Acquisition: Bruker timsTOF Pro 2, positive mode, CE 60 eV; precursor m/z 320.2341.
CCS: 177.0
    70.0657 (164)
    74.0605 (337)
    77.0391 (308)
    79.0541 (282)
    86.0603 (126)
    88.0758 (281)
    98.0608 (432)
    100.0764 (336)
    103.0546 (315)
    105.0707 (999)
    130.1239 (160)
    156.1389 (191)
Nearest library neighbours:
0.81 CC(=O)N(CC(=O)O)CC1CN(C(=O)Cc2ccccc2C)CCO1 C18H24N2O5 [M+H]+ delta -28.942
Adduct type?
[M+H]+
Molecular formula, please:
C18H29N3O2
Anything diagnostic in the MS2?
100.0764 = methylene-morpholinium; 77.0391 = phenyl
Sum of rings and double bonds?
6
What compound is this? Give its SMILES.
CC(C)CN1CCOC(CNC(=O)NCCc2ccccc2)C1
